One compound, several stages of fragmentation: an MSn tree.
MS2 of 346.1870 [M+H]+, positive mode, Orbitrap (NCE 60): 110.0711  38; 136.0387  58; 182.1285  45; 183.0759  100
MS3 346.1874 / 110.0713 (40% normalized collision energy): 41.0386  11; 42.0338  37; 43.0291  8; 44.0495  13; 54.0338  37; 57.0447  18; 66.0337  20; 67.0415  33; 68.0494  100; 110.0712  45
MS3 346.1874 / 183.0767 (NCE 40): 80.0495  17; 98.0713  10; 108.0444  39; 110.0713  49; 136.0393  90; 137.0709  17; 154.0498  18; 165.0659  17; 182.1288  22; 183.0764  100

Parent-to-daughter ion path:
C17H24N5O3+, minus C12H16N2O3 gives C5H8N3+
Q: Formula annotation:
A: C17H23N5O3
Q: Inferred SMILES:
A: Cc1nn(C)c(=O)c(C(=O)Nc2cc(C3CCCOC3)nn2C)c1C
